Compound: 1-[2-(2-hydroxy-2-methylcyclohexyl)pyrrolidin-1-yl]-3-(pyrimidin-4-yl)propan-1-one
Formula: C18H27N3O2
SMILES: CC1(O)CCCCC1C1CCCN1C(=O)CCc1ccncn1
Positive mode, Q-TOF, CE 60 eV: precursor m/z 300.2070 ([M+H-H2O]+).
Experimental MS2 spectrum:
70.064 5
77.040 6
78.035 3
79.030 21
80.051 12
91.053 4
105.045 2
107.060 100
135.055 23
CCS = 167.7
